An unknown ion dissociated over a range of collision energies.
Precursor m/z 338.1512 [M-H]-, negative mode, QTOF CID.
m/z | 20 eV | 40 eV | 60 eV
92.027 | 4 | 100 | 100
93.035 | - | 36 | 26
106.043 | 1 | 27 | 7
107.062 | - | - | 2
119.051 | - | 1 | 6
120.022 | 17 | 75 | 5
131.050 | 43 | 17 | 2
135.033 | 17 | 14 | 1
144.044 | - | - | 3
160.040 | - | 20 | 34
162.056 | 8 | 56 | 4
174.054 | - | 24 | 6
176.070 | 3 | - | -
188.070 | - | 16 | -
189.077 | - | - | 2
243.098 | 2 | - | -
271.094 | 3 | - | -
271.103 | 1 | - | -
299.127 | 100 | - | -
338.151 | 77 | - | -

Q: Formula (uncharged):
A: C19H21N3O3
Q: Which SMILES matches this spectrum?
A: C1COC(c2ccnn2C)CC1NC(=O)c1ccc(OCC#C)cc1
